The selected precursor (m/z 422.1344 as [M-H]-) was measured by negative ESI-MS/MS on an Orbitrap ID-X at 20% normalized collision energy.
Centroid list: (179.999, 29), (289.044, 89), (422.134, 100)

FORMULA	C23H22FN3O2S
SMILES	Cc1[nH]c(SCc2ccccc2F)nc(=O)c1CC(=O)N1CCc2ccccc2C1
